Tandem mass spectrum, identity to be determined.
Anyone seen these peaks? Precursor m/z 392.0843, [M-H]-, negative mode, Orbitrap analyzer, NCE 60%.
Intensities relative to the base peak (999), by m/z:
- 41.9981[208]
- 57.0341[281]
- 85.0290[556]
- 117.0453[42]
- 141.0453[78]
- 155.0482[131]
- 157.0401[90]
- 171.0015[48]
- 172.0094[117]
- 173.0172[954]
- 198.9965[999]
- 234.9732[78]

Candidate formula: C18H20ClN3O3S. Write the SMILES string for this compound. c1(NC(=O)N2CC(C)OC3(CCOC3)C2)cccnc1-c1ccc(Cl)s1.
